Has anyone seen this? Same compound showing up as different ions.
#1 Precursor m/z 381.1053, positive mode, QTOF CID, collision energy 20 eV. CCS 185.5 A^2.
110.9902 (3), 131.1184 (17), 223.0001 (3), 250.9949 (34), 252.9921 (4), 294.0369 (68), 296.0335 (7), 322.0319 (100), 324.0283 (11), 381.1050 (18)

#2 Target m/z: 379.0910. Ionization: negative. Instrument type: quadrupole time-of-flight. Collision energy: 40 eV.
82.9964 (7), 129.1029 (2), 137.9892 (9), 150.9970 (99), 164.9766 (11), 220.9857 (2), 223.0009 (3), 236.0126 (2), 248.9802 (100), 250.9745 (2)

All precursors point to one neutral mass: 380.0980 from 381.1053 as [M+H]+; 380.0983 from 379.0910 as [M-H]-.
1. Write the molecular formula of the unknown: C16H20N4O3S2
2. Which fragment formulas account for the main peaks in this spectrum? from the [M-H]- precursor, 248.9802 C10H5N2O2S2-; 164.9766 C6HN2O2S-; 150.9970 C6H3N2OS-; 137.9892 C5H2N2OS-; 82.9964 C4H3S-
3. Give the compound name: N-[4-({methyl[(propylcarbamoyl)methyl]carbamoyl}methyl)-1,3-thiazol-2-yl]thiophene-2-carboxamide
4. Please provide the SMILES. CCCNC(=O)CN(C)C(=O)Cc1csc(NC(=O)c2cccs2)n1
